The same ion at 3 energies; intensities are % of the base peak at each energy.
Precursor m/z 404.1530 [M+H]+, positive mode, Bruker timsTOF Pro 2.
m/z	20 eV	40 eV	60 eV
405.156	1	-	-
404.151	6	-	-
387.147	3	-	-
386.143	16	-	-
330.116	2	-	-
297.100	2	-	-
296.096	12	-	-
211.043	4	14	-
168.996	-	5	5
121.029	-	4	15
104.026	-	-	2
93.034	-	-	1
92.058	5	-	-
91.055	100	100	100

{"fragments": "386.143 C21H24NO4S+, 296.096 C14H18NO4S+, 211.043 C10H11O3S+, 91.055 C7H7+", "formula": "C21H25NO5S", "smiles": "CC(CN(Cc1ccccc1)C(=O)c1ccc(S(=O)(=O)C(C)C)cc1)C(=O)O"}
